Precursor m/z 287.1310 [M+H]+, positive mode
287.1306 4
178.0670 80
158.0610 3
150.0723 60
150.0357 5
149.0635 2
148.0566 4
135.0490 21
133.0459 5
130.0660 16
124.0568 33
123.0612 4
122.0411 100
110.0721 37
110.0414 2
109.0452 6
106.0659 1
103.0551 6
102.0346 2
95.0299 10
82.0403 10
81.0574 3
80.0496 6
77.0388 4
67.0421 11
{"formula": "C15H15FN4O", "precursor_ion": "C15H16FN4O+", "fragments": "178.0670 C10H9FNO+; 150.0723 C9H9FN+; 122.0411 C7H5FN+", "smiles": "O=C1C(n2cc(C3CC3)nn2)CCN1c1ccccc1F", "instrument": "Bruker timsTOF Pro 2", "collision_energy": "40 eV", "ccs": "168.4"}
